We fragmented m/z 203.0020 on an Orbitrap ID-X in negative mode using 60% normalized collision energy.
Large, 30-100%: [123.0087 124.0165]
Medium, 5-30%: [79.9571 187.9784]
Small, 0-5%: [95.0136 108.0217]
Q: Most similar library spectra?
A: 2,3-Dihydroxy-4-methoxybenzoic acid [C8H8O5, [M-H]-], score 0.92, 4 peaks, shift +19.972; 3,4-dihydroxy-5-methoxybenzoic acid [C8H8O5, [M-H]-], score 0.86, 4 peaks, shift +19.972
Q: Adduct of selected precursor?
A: [M-H]-
Q: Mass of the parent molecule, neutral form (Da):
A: 204.0092
Q: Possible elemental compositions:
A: C7H8O5S (+0.2 ppm), C5H2F2N4O3 (-1.1 ppm), C9H5N2O2P (+2.0 ppm), C6H6FN2O3P (-3.6 ppm), C7H6ClFN2O2 (-4.4 ppm); 7 CHNOPSFCl formulas within 5 ppm
Q: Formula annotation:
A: C7H8O5S
Q: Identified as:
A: 4-hydroxy-3-methoxybenzenesulfonic acid
Q: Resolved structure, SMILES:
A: COc1cc(S(=O)(=O)O)ccc1O
